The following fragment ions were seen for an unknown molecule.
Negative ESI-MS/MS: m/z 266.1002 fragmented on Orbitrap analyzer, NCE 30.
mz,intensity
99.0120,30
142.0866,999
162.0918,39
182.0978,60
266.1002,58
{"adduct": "[M-H]-", "formula": "C11H16F3NO3", "name": "3-methyl-1-(4,4,4-trifluorobutanoyl)piperidine-3-carboxylic acid", "smiles": "CC1(C(=O)O)CCCN(C(=O)CCC(F)(F)F)C1"}
